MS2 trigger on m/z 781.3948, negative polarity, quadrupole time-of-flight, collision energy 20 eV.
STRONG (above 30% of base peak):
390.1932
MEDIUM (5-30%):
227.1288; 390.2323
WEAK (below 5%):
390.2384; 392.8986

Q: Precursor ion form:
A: [2M-H]-
Q: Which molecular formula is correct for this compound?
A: C22H25N5O2
Q: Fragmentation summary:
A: 390.1932 C22H24N5O2-
